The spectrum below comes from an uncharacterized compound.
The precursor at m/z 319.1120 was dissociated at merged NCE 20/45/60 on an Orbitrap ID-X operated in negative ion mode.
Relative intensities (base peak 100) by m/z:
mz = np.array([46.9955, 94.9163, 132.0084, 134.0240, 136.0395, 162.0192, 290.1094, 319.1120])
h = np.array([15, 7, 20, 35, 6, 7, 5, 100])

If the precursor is [M-H]-, then M = 319.1120 + 1.0073 = 320.1193 Da.
Tolerance 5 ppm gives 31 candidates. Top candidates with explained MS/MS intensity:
C16H20N2O3S -0.6 ppm, 93%
C11H21ClN6OS +2.1 ppm, 80%
C10H21N6O2PS +2.6 ppm, 80%
C9H17FN8O2S +4.2 ppm, 88%
C11H15F3N6O2 -4.9 ppm, 69%
Most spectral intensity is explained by C16H20N2O3S; it sits at -0.6 ppm with RDBE 8.
Can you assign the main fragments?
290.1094 C15H18N2O2S-, loss of CHO
162.0192 C8H4NO3-, loss of C8H15NS
136.0395 C7H6NO2-, loss of C9H13NOS
134.0240 C7H4NO2-, loss of C9H15NOS
132.0084 C7H2NO2-, loss of C9H17NOS
46.9955 CH3S-, loss of C15H16N2O3
These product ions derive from CSC1CC2CCC(C1)N2C(=O)Nc1ccc2c(c1)OCO2, molecular formula C16H20N2O3S.
